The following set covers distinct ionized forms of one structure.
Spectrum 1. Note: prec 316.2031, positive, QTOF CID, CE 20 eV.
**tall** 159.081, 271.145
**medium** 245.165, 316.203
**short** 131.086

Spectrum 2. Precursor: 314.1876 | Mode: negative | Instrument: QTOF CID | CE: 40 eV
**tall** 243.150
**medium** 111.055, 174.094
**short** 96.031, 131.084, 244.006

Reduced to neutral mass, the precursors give 315.1958 from 316.2031 as [M+H]+; 315.1949 from 314.1876 as [M-H]-.
{"formula": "C18H25N3O2", "fragments": "from the [M-H]- precursor, 243.150 C15H19N2O-; 174.094 C11H12NO-; 111.055 C5H7N2O-; 96.031 C4H4N2O-", "smiles": "CCNC(=O)N1CCC(NC(=O)c2ccc(C)c3c2CCC3)C1"}
